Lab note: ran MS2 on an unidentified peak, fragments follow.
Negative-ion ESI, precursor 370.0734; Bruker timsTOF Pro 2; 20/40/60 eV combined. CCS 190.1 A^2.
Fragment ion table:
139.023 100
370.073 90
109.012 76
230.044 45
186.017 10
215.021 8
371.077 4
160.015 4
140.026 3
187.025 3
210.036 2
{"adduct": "[M-H]-", "formula": "C17H16F3NO3S", "smiles": "COc1ccc(CNC(=O)c2cc3c(s2)CCOC3)c(C(F)(F)F)c1"}
